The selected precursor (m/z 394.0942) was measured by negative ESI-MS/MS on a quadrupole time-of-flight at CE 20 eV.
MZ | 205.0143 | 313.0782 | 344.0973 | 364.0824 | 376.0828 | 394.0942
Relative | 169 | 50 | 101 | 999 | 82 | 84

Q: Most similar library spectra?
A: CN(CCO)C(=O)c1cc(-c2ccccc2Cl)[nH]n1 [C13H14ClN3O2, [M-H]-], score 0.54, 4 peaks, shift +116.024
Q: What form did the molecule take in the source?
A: [M-H]-
Q: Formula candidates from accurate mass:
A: C11H26NO10PS (-0.1 ppm), C19H19F2NO4S (+3.0 ppm), C9H14F5N7O5 (+9.7 ppm), C10H19FN9O3PS (-9.7 ppm); 166 CHNOPSFCl formulas within 10 ppm
Q: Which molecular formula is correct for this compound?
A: C19H19F2NO4S
Q: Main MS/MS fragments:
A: 376.0828 C19H16F2NO3S-; 364.0824 C18H16F2NO3S-; 344.0973 C18H18NO4S-; 313.0782 C17H15NO3S-; 205.0143 C8H7F2O2S-
Q: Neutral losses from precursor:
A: H2O (water) to 376.0828; CH2O (formaldehyde) to 364.0824
Q: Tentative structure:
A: O=C(Cc1ccc(S(=O)(=O)C(F)F)cc1)N1CCc2ccccc2C1CO
